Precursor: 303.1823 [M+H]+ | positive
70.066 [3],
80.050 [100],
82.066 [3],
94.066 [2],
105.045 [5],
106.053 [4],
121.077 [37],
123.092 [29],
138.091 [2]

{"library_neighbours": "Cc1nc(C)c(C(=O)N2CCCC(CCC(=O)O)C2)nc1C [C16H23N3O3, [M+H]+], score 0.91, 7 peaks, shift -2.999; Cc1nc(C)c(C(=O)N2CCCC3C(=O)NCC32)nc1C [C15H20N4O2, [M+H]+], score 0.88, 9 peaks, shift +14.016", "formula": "C16H22N4O2", "precursor_ion": "C16H23N4O2+", "fragments": "123.092 C7H11N2+, 121.077 C7H9N2+, 106.053 C6H6N2+, 105.045 C6H5N2+, 82.066 C5H8N+, 80.050 C5H6N+", "diagnostic_ions": "70.066 = pyrrolinium (proline/pyrrolidine immonium)", "groups": "amide, lactam, piperidine", "smiles": "C12CN(C)C(=O)C1CCCN2C(=O)c1nc(C)c(C)nc1C", "instrument": "Bruker timsTOF Pro 2", "collision_energy": "60 eV", "ccs": "168.4"}
